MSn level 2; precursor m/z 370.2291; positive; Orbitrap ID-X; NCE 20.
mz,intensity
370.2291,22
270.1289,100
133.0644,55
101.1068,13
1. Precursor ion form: [M+H]+
2. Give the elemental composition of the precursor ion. C22H29FN3O+
3. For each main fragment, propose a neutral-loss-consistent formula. 270.1289 C17H17FNO+, 133.0644 C9H9O+, 101.1068 C5H13N2+
4. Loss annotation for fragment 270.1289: C5H12N2
5. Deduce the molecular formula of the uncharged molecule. C22H28FN3O
6. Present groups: amide; tertiary amine; benzene ring; piperazine; aryl fluoride
7. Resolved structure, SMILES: c1cc(C)c(C)cc1C(=O)NCC(c1ccc(F)cc1)N1CCN(C)CC1
